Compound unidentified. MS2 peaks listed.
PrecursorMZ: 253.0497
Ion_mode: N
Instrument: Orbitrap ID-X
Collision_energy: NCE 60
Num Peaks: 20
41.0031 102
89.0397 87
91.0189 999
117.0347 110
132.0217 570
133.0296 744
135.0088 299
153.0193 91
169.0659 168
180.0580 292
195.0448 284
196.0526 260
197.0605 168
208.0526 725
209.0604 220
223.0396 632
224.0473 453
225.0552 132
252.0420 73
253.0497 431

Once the [M-H]- adduct is accounted for, M = 253.0497 + 1.0073 = 254.0570 Da.
Mass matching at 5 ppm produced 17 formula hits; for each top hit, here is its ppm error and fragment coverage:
C10H11ClN4O2 -0.3 ppm, 91%
C15H10O4 -3.7 ppm, 100%
C6H12FN4O4P -4.1 ppm, 100%
Tied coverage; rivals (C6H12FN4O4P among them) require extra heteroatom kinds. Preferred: C15H10O4, -3.7 ppm, RDBE 11.
Fragment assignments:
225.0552 C14H9O3-, loss of carbon monoxide (CO)
209.0604 C14H9O2-, loss of CO2
208.0526 C14H8O2-, loss of CHO2
133.0296 C8H5O2-, loss of C7H4O2
132.0217 C8H4O2-, loss of C7H5O2
117.0347 C8H5O-, loss of C7H4O3
91.0189 C6H3O-, loss of C9H6O3
Observed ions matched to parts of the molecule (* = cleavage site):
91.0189 *c1ccc(O)cc1
Structural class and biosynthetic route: Shikimates and Phenylpropanoids; Isoflavonoids
Our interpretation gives daidzein (C15H10O4): O=c1c(-c2ccc(O)cc2)coc2cc(O)ccc12
